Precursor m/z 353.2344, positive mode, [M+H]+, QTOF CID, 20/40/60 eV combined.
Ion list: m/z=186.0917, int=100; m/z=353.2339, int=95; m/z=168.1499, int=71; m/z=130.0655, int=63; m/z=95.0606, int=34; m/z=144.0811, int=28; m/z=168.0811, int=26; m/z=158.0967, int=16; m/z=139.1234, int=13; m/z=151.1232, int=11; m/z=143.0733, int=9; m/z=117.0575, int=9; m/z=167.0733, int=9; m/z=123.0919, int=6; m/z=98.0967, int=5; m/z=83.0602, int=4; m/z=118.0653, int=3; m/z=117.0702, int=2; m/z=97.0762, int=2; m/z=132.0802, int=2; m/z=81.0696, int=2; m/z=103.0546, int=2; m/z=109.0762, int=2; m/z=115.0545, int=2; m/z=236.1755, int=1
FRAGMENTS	186.0917 C12H12NO+; 168.1499 C9H18N3+; 130.0655 C9H8N+
DIAGNOSTIC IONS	130.0655 = indolylmethyl (quinolinium)
FORMULA	C21H28N4O
SMILES	CC(C)C(CNC(=O)CCCc1c[nH]c2ccccc12)c1ccnn1C
